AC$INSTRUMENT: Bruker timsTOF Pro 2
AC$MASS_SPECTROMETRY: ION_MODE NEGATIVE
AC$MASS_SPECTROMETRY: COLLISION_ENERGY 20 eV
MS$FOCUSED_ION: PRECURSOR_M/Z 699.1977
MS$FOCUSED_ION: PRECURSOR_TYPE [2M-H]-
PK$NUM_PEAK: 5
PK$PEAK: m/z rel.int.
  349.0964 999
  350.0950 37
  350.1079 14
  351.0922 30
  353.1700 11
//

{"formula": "C17H19ClN2O4", "fragments": "349.0964 C17H18ClN2O4-"}
